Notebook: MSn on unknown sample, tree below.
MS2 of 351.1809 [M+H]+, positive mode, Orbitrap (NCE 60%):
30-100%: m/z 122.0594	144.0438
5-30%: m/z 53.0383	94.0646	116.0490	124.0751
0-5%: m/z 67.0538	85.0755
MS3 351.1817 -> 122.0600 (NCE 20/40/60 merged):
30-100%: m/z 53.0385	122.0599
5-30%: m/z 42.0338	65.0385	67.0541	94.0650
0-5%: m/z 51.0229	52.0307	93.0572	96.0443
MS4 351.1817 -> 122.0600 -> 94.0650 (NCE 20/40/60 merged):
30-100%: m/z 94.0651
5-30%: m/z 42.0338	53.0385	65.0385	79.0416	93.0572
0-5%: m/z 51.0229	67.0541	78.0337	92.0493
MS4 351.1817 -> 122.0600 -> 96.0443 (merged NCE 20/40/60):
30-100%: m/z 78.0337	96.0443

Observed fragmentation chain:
C20H23N4O2+ -(C13H15N3O)-> C7H8NO+ -(CO)-> C6H8N+
C20H23N4O2+ -(C13H15N3O)-> C7H8NO+ -(C2H2)-> C5H6NO+
Q: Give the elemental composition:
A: C20H22N4O2
Q: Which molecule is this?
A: 3-{4-[(6-METHOXYPYRIDIN-3-YL)METHYL]PIPERAZINE-1-CARBONYL}-1H-INDOLE
Q: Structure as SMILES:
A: COc1ccc(CN2CCN(C(=O)c3c[nH]c4ccccc34)CC2)cn1
